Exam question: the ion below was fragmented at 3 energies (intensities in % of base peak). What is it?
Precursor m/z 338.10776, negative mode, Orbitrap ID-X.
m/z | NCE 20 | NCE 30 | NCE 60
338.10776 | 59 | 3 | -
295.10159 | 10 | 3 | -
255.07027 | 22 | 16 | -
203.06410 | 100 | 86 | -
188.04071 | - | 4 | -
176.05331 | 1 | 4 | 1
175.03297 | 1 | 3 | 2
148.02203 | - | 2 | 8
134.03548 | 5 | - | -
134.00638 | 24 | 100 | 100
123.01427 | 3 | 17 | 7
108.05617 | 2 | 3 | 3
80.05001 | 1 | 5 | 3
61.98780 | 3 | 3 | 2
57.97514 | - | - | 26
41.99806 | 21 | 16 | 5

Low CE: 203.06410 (C11H11N2S-) most intense. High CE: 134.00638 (C7H4NS-) most intense.
Q: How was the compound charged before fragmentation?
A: [M-H]-
Q: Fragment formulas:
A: 203.06410 C11H11N2S-; 134.00638 C7H4NS-; 41.99806 CNO-
Q: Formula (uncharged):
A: C17H17N5OS
Q: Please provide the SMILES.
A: Cc1ncc(NC(=O)N(Cc2nc3ccccc3s2)C2CC2)cn1
